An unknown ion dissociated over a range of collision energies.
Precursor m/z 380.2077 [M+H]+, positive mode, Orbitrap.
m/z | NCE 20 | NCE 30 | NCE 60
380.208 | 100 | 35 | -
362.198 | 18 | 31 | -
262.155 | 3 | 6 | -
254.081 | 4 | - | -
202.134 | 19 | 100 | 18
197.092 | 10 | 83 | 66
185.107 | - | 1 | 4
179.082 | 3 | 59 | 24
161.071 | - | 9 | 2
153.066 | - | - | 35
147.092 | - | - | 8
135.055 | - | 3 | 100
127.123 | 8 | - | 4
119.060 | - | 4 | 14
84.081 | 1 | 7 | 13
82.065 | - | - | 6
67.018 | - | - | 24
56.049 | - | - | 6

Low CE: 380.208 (C21H26N5O2+) most intense. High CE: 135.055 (C7H7N2O+) most intense.
{"formula": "C21H25N5O2", "smiles": "CC1Cc2c(C(=O)N3CCC(c4c[nH]c5ncccc45)CC3)n[nH]c2C(C)O1"}
